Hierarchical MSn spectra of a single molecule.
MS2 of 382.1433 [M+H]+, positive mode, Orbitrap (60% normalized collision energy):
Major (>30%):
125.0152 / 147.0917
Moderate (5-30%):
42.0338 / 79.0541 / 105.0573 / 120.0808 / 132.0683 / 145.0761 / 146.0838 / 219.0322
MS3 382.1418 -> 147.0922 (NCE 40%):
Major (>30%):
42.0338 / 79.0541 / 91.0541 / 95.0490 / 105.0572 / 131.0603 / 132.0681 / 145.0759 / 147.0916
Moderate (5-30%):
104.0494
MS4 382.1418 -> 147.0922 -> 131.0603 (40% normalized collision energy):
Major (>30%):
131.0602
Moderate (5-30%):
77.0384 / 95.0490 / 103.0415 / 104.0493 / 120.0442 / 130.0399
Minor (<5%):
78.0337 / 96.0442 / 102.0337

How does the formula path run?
C20H21ClN5O+ -(C11H10ClN3O)-> C9H11N2+ -(CH4)-> C8H7N2+
{"formula": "C20H20ClN5O", "smiles": "CN(C)c1ccc(C=NNC(=O)c2ccn(Cc3ccc(Cl)cc3)n2)cc1", "name": "1-(4-chlorobenzyl)-N'-[4-(dimethylamino)benzylidene]-1H-pyrazole-3-carbohydrazide"}
